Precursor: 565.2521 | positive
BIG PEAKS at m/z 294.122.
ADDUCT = [2M+Na]+
FORMULA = C15H17N3O2
RDBE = 9
INSTRUMENT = Bruker timsTOF Pro 2
COLLISION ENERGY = stepped 20/40/60 eV
CCS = 250.7
